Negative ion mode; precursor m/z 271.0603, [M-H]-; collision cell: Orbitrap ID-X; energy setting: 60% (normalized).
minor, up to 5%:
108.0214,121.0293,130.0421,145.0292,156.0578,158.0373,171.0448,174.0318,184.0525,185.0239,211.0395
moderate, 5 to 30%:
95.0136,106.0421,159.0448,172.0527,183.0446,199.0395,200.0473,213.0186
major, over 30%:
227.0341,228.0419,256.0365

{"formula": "C15H12O5", "name": "Griseoxanthone C", "smiles": "COc1cc(O)c2c(=O)c3c(C)cc(O)cc3oc2c1", "main_family": "Trichocomaceae"}
